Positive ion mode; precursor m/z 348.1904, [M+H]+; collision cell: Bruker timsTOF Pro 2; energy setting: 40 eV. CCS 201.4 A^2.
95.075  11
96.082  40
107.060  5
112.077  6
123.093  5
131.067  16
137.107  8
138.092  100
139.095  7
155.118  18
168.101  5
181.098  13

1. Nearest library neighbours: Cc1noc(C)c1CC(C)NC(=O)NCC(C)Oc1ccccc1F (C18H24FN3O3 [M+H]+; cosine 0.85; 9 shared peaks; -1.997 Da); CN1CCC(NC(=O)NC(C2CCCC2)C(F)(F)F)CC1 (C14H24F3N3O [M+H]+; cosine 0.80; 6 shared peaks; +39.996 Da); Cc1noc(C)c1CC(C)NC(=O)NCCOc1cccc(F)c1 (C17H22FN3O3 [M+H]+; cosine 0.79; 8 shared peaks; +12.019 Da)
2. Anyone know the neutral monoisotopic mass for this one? 347.1821
3. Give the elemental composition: C16H24F3N3O2
4. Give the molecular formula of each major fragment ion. 181.098 C9H13N2O2+; 155.118 C8H15N2O+; 137.107 C8H13N2+; 131.067 C7H9F2+; 112.077 C6H10NO+; 107.060 C6H7N2+; 96.082 C6H10N+; 95.075 C6H9N+
5. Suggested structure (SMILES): Cc1noc(C)c1CC(C)NC(=O)NC1CCC(C(F)(F)F)CC1
